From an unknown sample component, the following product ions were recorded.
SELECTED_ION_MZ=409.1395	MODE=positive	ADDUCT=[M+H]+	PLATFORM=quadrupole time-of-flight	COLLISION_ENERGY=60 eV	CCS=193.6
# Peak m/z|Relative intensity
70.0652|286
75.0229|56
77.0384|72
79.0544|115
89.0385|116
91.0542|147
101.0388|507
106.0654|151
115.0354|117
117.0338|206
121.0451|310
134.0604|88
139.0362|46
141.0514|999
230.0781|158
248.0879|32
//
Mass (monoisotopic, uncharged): 408.1319
Molecular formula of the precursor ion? C20H23F2N2O3S+
Major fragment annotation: 230.0781 C14H10F2N+; 141.0514 C8H7F2+; 121.0451 C8H6F+; 117.0338 C8H5O+; 106.0654 C7H8N+; 101.0388 C8H5+; 91.0542 C7H7+; 70.0652 C4H8N+
Ion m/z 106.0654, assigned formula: C7H8N+
m/z 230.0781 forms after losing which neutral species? C6H13NO3S
Marker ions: 91.0542 = benzyl/tropylium; 77.0384 = phenyl; 70.0652 = pyrrolinium (proline/pyrrolidine immonium)
Molecular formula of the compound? C20H22F2N2O3S
rdbe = 10
Predicted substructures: amide, sulfonamide, benzene ring, pyrrolidine, aryl fluoride
Elucidated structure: Cc1ccc(S(=O)(=O)N2CCCC2)cc1C(=O)NC(C)c1ccc(F)c(F)c1
